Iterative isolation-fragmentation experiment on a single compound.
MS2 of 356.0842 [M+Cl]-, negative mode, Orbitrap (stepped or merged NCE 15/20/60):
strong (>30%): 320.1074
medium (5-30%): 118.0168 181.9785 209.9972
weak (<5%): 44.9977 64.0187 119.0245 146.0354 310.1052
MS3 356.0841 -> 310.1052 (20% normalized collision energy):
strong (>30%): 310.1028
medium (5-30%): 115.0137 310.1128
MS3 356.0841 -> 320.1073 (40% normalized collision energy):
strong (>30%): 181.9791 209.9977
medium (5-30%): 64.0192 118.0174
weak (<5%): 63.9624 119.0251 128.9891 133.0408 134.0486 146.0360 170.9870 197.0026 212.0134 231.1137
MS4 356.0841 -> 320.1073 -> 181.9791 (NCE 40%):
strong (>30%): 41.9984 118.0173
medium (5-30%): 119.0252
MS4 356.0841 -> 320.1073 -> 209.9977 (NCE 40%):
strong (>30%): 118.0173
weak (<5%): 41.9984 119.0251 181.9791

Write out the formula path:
C15H19ClN3O3S- -(ClH)-> C15H18N3O3S- -(C9H16N)-> C6H2N2O3S-
C15H19ClN3O3S- -(ClH)-> C15H18N3O3S- -(C8H14)-> C7H4N3O3S-
Formula: C15H19N3O3S
Smiles: C1C=C(CCNS(=O)(=O)c2cnc3onc(C)c3c2)CCC1
